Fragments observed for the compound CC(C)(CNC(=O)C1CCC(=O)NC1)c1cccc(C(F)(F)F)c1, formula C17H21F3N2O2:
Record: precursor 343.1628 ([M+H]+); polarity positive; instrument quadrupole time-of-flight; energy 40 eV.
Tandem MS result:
|mz|int|ion|
|:---|:---|:---|
|98.0605|32|C5H8NO+|
|137.0406|74||
|159.0422|100||
|159.0810|19||
|178.1032|15|C11H13FN+|
|179.0872|15||
|181.0831|23||
|202.0873|27||
Collision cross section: 171.6
